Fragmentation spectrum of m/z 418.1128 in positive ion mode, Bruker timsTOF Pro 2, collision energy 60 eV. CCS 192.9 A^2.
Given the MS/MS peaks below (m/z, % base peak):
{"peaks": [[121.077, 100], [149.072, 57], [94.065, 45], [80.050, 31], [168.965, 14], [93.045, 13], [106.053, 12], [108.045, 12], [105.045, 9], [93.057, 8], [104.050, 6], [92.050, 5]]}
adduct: [M+H]+
neutral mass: 417.1052
precursor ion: C20H25BrN3O2+
fragments: 149.072 C8H9N2O+; 121.077 C7H9N2+; 94.065 C6H8N+
formula: C20H24BrN3O2
rdbe: 10
groups: amide; benzene ring; pyrazole; aryl bromide
smiles: Cn1cc(C(=O)NCC2(c3ccc(Br)cc3)CCOCC2)c(C2CC2)n1
name: N-{[4-(4-bromophenyl)oxan-4-yl]methyl}-3-cyclopropyl-1-methyl-1H-pyrazole-4-carboxamide
